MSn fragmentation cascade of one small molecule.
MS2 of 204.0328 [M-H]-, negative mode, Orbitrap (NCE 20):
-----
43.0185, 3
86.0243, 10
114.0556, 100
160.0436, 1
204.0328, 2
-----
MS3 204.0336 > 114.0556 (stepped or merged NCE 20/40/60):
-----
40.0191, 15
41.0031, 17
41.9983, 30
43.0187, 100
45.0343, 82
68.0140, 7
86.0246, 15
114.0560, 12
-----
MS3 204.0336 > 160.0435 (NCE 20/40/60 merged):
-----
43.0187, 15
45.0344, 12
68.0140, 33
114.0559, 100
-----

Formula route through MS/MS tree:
C7H10NO4S- -(C2H2O2S)-> C5H8NO2-
C7H10NO4S- -(CO2)-> C6H10NO2S-
Molecular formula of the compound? C7H11NO4S. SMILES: CCOC(=O)N1CSCC1C(=O)O.
